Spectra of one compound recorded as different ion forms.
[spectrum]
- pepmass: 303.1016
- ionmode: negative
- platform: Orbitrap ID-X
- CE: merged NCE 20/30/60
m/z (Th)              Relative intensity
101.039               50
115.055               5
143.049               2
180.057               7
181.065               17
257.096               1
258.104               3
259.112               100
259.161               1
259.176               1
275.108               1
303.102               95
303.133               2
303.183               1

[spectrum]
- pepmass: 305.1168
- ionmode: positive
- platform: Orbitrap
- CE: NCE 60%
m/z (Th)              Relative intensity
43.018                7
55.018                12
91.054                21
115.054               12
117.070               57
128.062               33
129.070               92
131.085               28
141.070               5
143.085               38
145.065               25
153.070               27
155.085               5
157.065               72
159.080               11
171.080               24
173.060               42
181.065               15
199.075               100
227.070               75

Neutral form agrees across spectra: 304.1089 from 303.1016 as [M-H]-, 304.1095 from 305.1168 as [M+H]+.
1. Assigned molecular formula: C20H16O3
2. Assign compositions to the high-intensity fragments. from the [M-H]- precursor, 259.112 C19H15O-; 181.065 C13H9O-; 180.057 C13H8O-; 101.039 C8H5-
3. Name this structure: 2-benzyl-1-hydroxy-5,6-dihydro-3H-benzo[f]chromen-3-one
4. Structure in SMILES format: Oc1c2c(oc(=O)c1Cc1ccccc1)CCc1ccccc1-2
